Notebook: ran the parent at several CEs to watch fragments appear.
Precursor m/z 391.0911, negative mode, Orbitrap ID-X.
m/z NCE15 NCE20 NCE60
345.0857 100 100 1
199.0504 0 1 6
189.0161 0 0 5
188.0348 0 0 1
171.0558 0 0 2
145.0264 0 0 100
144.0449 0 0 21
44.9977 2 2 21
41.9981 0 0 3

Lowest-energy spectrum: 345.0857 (C18H12F3N2O2-) on top. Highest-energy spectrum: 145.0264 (C7H4F3-) on top.
Precursor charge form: [M+HCOO]-
Which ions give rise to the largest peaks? 345.0857 C18H12F3N2O2-; 145.0264 C7H4F3-; 144.0449 C9H6NO-
Molecular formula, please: C18H13F3N2O2
Identify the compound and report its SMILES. c1coc(-c2ccc(CNC(=O)c3cccc(C(F)(F)F)c3)cn2)c1
